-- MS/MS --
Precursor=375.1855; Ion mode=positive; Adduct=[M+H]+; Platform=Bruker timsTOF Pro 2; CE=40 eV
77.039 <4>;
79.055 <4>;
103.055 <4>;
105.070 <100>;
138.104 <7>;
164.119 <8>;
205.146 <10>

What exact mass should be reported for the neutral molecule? 374.1776
Precursor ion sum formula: C19H27N4O2S+
Which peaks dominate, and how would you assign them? 205.146 C11H17N4+; 164.119 C9H14N3+; 138.104 C7H12N3+; 105.070 C8H9+; 77.039 C6H5+
Calculated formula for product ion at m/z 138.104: C7H12N3+
What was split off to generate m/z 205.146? C8H10O2S
Are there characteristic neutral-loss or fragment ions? 77.039 = phenyl
Provide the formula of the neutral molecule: C19H26N4O2S
Note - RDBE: 9
functional_groups: aniline nitrogen; sulfonamide; benzene ring; piperazine; pyrimidine
Please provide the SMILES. Cc1cccc(CS(=O)(=O)N2CCN(c3nccc(C(C)C)n3)CC2)c1
